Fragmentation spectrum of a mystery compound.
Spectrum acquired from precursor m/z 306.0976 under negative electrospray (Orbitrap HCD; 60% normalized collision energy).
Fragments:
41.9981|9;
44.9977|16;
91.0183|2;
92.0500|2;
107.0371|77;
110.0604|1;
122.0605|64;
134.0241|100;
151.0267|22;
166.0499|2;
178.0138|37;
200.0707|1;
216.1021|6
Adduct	[M+HCOO]-
Formula	C14H15NO4
Name	4-(cyclopent-3-ene-1-amido)-2-methoxybenzoic acid
Smiles	COc1cc(NC(=O)C2CC=CC2)ccc1C(=O)O
